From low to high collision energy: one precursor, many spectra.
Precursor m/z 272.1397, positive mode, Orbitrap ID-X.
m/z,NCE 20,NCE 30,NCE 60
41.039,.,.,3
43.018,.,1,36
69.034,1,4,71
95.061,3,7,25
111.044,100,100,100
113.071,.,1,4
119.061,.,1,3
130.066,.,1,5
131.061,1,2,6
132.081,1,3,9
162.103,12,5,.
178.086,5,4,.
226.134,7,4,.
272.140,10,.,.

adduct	[M+H]+
fragments	162.103 C9H12N3+; 111.044 C6H7O2+; 69.034 C4H5O+; 43.018 C2H3O+
formula	C15H17N3O2
smiles	c12ccccc1[nH]c(CN(C)C(=O)C1=C(C)OCC1)n2
